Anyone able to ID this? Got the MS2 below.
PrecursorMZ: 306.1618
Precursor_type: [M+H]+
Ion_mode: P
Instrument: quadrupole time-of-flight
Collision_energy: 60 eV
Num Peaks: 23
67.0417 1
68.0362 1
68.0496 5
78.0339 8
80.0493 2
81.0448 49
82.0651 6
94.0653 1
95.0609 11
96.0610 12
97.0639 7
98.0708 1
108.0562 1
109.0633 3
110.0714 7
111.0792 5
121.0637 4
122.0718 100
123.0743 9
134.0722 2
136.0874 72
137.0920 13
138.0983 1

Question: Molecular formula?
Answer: C16H20FN3O2
Question: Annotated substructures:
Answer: benzene ring, aryl fluoride
Question: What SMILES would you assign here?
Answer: CC(C)Oc1cc(F)ccc1OCc1nnc(C2CC2)n1C
